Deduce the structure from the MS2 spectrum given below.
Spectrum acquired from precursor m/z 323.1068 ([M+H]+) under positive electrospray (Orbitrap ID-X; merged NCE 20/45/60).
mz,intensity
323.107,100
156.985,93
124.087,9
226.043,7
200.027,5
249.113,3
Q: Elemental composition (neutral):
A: C15H16ClFN4O
Q: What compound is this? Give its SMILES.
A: Cn1ccnc1N1CCN(C(=O)c2c(F)cccc2Cl)CC1
